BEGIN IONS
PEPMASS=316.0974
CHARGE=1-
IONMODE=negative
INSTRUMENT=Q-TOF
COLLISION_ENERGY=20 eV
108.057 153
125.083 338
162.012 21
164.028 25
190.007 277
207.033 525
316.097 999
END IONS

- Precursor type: [M-H]-
- Assigned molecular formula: C15H16ClN5O
- Structure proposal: CC(C)(NC(=O)Cc1c[nH]c2cc(Cl)ccc12)c1nnc[nH]1
- What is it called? 2-(6-chloro-1H-indol-3-yl)-N-[2-(4H-1,2,4-triazol-3-yl)propan-2-yl]acetamide
